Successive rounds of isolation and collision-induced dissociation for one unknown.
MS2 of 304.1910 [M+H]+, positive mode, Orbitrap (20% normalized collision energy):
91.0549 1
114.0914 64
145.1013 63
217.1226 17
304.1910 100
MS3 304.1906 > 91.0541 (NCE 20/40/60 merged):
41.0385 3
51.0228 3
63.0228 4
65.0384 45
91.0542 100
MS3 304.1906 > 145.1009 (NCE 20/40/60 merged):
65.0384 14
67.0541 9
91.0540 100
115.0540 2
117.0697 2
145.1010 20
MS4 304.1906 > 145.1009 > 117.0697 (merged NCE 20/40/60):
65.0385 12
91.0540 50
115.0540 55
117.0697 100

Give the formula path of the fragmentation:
C18H26NO3+ -(C11H19NO3)-> C7H7+
C18H26NO3+ -(C7H13NO3)-> C11H13+ -(C2H4)-> C9H9+
{"formula": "C18H25NO3", "smiles": "O=C(OCCN1CCOCC1)C1(c2ccccc2)CCCC1"}
